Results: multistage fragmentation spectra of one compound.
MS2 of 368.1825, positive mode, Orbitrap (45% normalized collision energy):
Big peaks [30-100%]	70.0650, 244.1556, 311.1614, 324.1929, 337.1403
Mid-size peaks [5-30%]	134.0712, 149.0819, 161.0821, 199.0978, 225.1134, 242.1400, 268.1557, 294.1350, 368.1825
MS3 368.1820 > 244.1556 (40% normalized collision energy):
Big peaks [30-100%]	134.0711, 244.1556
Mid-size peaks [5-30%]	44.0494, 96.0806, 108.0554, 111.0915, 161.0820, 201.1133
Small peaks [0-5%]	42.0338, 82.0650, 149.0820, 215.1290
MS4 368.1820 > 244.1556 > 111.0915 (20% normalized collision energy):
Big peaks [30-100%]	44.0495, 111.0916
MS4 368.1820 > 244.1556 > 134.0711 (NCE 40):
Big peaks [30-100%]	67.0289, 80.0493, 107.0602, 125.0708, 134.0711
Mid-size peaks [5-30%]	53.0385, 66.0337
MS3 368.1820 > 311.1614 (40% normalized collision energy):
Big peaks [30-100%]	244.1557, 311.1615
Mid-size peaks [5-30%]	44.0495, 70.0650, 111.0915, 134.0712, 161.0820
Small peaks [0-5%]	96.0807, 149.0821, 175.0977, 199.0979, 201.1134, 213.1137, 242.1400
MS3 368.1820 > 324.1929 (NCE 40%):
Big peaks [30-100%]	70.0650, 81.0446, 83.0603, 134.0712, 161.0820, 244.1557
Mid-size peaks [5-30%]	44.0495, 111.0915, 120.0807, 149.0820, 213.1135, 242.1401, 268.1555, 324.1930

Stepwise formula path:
C18H22N7O2+ -(C5H4N2O2)-> C13H18N5+ -(C7H7N3)-> C6H11N2+
C18H22N7O2+ -(C5H4N2O2)-> C13H18N5+ -(C6H10N2)-> C7H8N3+
C18H22N7O2+ -(CO2)-> C17H22N7+
{"adduct": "[M+H]+", "formula": "C18H21N7O2", "smiles": "Cc1cc2c(N3CC4CN(c5cc(=O)n(C)c(=O)[nH]5)CC4C3)nccn2n1"}
